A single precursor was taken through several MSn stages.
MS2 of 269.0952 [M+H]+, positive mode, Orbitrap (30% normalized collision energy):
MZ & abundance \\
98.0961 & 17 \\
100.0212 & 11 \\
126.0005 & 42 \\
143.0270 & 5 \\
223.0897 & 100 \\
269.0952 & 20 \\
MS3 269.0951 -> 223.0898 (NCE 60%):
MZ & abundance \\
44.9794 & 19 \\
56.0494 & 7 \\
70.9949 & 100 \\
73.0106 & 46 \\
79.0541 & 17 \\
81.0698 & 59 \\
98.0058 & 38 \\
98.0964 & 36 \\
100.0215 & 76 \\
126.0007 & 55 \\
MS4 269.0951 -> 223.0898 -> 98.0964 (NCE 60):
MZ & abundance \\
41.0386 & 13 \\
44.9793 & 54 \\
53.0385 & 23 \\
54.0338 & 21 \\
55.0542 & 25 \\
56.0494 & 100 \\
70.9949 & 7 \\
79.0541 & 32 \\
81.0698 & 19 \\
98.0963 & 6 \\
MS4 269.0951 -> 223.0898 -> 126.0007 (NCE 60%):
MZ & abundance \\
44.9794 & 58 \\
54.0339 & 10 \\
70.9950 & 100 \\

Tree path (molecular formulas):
C12H17N2O3S+ -(CH2O2)-> C11H15N2OS+ -(C5H3NOS)-> C6H12N+
C12H17N2O3S+ -(CH2O2)-> C11H15N2OS+ -(C6H11N)-> C5H4NOS+
Q: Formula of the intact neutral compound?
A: C12H16N2O3S
Q: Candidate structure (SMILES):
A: Cc1ncsc1C(=O)NC1(C(=O)O)CCCCC1
